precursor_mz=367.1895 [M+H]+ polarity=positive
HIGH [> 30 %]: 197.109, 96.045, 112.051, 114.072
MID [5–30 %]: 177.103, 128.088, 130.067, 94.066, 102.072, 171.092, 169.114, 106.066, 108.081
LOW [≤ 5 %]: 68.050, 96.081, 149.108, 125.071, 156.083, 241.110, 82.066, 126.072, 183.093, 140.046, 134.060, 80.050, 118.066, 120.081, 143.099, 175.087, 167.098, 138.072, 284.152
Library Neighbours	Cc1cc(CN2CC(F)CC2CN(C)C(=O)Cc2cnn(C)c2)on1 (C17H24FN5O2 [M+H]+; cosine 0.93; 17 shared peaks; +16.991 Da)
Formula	C16H23FN6O3
Fragments	197.109 C10H14FN2O+; 112.051 C4H6N3O+; 96.045 C5H6NO+
Smiles	Cc1cc(CN2CC(F)CC2CN(C)C(=O)Cn2ncn(C)c2=O)on1
Instrument	Bruker timsTOF Pro 2
Collision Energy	40 eV
Ccs	178.2
